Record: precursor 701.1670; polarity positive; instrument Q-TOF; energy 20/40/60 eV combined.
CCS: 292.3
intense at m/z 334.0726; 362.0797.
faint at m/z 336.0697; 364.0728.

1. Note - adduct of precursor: [2M+Na]+
2. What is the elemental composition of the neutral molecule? C17H14ClN5O
3. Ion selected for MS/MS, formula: C34H28Cl2N10NaO2+
